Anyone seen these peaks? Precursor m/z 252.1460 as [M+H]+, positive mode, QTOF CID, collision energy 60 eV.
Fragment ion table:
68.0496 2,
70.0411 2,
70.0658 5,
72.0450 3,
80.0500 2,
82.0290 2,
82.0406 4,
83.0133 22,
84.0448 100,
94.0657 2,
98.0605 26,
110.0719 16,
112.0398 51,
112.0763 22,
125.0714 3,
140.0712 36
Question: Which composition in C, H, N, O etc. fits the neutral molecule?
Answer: C11H17N5O2
Question: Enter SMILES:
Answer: CN1CC(C(=O)NCCCn2cncn2)CC1=O
Question: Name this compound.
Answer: 1-methyl-5-oxo-N-[3-(1H-1,2,4-triazol-1-yl)propyl]pyrrolidine-3-carboxamide
